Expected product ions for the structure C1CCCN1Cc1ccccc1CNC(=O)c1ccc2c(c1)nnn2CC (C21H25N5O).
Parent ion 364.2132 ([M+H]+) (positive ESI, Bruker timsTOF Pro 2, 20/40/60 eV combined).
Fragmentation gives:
strong:
364.214, 118.029, 174.067
medium:
90.034, 105.070, 293.140, 117.058, 91.054
